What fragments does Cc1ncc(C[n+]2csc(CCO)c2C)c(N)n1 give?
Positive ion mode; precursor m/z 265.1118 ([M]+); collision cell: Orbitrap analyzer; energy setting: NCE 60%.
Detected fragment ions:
m/z 42.034(55);54.034(11);80.049(11);81.044(100);113.029(17);122.071(84);126.037(11);144.048(36)
